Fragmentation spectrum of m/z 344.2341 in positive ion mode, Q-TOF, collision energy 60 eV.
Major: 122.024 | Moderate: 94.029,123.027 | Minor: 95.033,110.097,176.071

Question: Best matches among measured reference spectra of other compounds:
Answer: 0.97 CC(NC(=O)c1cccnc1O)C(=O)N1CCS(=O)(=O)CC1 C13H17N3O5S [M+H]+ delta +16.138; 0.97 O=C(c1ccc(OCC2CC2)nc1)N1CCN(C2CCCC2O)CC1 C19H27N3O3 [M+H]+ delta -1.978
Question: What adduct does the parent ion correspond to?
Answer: [M+H]+
Question: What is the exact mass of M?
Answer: 343.2260
Question: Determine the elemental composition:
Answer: C20H29N3O2
Question: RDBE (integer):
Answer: 8
Question: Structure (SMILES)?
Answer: CC(C)N1C2CCC1CN(C(=O)c1ccc(OCC3CC3)nc1)CC2
